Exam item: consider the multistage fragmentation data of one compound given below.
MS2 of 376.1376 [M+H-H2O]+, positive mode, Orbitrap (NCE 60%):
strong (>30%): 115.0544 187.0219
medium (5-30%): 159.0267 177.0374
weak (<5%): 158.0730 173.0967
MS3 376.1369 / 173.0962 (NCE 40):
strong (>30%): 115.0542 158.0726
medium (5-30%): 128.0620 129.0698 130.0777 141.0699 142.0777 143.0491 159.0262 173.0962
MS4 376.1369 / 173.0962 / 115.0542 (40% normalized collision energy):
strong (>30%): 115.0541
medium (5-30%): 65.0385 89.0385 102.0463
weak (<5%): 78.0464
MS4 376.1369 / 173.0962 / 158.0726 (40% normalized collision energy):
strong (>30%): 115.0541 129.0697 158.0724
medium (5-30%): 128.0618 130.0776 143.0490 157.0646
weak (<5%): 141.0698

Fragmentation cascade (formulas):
C23H22NO2S+, minus C11H9NOS gives C12H13O+, minus C3H6O gives C9H7+
C23H22NO2S+, minus C11H9NOS gives C12H13O+, minus CH3 gives C11H10O+
Question: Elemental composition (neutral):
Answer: C23H23NO3S
Question: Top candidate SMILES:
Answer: COc1ccc2c(c1)CCCC2(O)CNC(=O)c1ccc(-c2ccsc2)cc1
Question: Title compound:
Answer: N-[(1-hydroxy-6-methoxy-1,2,3,4-tetrahydronaphthalen-1-yl)methyl]-4-(thiophen-3-yl)benzamide
